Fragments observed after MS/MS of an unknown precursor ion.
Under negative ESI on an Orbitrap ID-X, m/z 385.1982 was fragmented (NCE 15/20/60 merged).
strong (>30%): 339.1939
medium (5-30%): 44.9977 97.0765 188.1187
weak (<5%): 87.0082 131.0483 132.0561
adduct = [M+HCOO]-
formula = C18H24N6O
smiles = CCC(C)n1ncc2c(C(=O)Nc3c(C)nn(C)c3C)cc(C)nc21
